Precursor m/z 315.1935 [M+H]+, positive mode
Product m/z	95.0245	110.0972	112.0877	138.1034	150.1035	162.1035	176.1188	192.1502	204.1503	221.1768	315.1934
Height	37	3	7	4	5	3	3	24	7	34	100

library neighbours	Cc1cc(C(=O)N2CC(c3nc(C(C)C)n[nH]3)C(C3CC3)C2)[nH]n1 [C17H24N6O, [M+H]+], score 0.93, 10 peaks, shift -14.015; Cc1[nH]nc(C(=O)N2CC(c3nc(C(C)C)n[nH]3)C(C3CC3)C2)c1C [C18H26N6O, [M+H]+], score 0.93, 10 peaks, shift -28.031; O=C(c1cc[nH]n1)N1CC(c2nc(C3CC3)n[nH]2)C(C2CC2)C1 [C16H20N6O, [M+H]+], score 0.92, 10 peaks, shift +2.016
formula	C16H22N6O
precursor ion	C16H23N6O+
smiles	CC(C)c1n[nH]c(C2CN(C(=O)c3cc[nH]n3)CC2C2CC2)n1
instrument	Bruker timsTOF Pro 2
collision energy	20/40/60 eV combined
ccs	175.4
